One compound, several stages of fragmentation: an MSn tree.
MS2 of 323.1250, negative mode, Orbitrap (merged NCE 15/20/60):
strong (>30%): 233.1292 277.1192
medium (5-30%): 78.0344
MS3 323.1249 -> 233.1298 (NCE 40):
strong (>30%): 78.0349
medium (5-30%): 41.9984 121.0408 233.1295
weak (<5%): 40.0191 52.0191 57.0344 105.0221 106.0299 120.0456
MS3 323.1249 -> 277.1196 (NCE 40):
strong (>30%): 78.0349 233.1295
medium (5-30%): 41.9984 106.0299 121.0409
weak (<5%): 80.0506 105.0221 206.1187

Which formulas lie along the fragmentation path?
C15H19N2O6- -(C2H2O4)-> C13H17N2O2-
C15H19N2O6- -(CH2O2)-> C14H17N2O4-
{"adduct": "[M+HCOO]-", "formula": "C14H18N2O4", "smiles": "CC1(C)CC(NC(=O)c2cccc(C(=O)O)n2)CCO1", "name": "6-[(2,2-dimethyloxan-4-yl)carbamoyl]pyridine-2-carboxylic acid"}
